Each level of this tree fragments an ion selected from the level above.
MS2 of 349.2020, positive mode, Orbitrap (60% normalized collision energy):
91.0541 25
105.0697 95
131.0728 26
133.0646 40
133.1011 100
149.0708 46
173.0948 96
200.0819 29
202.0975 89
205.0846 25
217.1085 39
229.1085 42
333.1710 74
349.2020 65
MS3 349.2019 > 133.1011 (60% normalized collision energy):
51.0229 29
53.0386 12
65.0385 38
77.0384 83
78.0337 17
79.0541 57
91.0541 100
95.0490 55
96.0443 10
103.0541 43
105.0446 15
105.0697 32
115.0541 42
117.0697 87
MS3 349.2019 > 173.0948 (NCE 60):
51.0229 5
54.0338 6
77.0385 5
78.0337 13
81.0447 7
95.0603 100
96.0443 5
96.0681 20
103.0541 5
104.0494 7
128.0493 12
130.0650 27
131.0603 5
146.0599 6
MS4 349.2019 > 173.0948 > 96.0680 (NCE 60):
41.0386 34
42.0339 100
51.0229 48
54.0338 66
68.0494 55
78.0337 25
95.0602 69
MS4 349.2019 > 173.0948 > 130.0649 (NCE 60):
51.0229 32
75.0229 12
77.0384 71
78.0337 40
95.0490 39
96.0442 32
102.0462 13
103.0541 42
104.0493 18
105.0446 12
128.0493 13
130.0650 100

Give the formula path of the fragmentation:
C21H25N4O+ -(C11H12N4O)-> C10H13+
C21H25N4O+ -(C11H14NO)-> C10H11N3+ -(C5H3N)-> C5H8N2+
C21H25N4O+ -(C11H14NO)-> C10H11N3+ -(CH3N2)-> C9H8N+
Which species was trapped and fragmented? [M+H]+. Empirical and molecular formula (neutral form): C21H24N4O. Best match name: 6-(3,5-DIMETHYL-1H-PYRAZOL-1-YL)-N-{[4-(PROPAN-2-YL)PHENYL]METHYL}PYRIDINE-3-CARBOXAMIDE. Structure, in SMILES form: Cc1cc(C)n(-c2ccc(C(=O)NCc3ccc(C(C)C)cc3)cn2)n1.
